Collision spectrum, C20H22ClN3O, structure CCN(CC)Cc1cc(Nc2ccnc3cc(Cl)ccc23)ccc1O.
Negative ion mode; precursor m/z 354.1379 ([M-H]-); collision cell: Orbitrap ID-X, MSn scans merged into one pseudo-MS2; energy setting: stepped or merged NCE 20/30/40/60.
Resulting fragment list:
281.048 100
354.137 27
245.071 8
244.063 7
93.035 5
266.025 3
280.040 3
239.038 2
